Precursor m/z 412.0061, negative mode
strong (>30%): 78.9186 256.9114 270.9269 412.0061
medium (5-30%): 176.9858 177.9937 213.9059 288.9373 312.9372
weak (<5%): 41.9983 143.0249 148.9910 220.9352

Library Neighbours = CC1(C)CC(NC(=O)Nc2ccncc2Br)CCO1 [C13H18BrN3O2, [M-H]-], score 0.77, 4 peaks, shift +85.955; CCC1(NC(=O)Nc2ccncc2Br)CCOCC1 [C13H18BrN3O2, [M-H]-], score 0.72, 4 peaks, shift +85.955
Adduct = [M-H]-
Formula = C16H17BrClN3O3
Diagnostic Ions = 78.9186 = bromide
Class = Diazanaphthalenes / Benzodiazines
Np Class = Alkaloids / Anthranilic acid alkaloids
Smiles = Brc1cc2ncn(CC(=O)CC3NCCCC3O)c(=O)c2cc1Cl
Name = Halofuginone
Reported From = Hydrangea febrifuga
Instrument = Orbitrap ID-X, MSn scans merged into one pseudo-MS2
Collision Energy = NCE 20/30/40/60 merged
